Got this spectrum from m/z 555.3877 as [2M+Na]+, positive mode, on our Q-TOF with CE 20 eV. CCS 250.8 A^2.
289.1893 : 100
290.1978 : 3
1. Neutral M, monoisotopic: 266.1994
2. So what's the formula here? C15H26N2O2
3. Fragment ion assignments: 289.1893 C15H26N2NaO2+
